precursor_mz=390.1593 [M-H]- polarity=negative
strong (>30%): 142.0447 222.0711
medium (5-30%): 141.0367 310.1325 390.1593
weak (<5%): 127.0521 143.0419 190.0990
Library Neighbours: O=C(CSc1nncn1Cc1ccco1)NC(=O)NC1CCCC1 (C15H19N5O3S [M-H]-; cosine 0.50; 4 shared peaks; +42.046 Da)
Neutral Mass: 391.1678
Formula: C18H25N5O3S
Smiles: CC(C)c1nnc(SCCCN2C(=O)NC(C)(C)C2=O)n1Cc1ccco1
Instrument: Bruker timsTOF Pro 2
Collision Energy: 20/40/60 eV combined
Ccs: 192.9
